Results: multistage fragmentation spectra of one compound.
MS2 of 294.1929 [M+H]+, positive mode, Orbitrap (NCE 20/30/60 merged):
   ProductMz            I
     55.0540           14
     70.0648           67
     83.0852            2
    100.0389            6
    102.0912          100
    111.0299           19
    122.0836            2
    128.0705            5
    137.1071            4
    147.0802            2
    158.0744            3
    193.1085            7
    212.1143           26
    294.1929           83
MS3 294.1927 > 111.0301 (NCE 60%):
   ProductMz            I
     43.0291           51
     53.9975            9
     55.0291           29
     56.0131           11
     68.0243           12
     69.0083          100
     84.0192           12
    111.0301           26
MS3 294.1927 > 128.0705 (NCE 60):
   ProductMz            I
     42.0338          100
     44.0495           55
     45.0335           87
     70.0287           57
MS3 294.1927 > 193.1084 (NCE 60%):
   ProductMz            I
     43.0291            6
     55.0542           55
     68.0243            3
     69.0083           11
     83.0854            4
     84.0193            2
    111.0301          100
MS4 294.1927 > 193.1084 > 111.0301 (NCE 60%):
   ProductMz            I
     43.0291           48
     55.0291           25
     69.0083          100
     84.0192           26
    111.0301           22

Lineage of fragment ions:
C14H24N5O2+ -(C11H21NO)-> C3H3N4O+
C14H24N5O2+ -(C8H14N4)-> C6H10NO2+
C14H24N5O2+ -(C5H11NO)-> C9H13N4O+ -(C6H10)-> C3H3N4O+
Anyone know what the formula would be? C14H23N5O2. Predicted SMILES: COC1CCN(C(=O)Nc2ncn(C3CCCCC3)n2)C1.
